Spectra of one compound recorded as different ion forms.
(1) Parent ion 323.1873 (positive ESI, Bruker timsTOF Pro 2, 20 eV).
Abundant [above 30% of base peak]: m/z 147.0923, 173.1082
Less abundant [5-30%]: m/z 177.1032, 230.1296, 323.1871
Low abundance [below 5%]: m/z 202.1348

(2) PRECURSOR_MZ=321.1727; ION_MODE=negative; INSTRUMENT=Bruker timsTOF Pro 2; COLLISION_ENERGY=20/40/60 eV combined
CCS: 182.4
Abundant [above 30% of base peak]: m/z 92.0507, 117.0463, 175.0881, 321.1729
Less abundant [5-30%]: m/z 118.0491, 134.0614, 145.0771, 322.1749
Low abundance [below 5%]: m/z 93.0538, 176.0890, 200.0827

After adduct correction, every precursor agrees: 322.1800 from 323.1873 as [M+H]+, 322.1800 from 321.1727 as [M-H]-.
{"formula": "C19H22N4O", "fragments": "from the [M+H]+ precursor, 230.1296 C13H16N3O+; 202.1348 C12H16N3+; 177.1032 C10H13N2O+; 173.1082 C11H13N2+; 147.0923 C9H11N2+", "smiles": "CCn1c(C(C)NCC(=O)Nc2ccccc2)nc2ccccc21"}
